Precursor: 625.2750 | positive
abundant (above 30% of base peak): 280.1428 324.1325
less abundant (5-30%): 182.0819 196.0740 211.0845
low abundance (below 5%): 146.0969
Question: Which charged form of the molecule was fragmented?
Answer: [2M+Na]+
Question: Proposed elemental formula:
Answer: C16H19N3O3
Question: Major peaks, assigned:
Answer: 324.1325 C16H19N3NaO3+; 280.1428 C15H19N3NaO+; 196.0740 C11H11NNaO+; 182.0819 C9H12NO3+
Question: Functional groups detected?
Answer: lactam, benzene ring
Question: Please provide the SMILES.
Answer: CCCc1nn(C2CCCN(c3ccccc3)C2=O)c(=O)o1
Question: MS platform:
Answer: Bruker timsTOF Pro 2
Question: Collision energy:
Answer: 60 eV
Question: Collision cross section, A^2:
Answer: 245.1
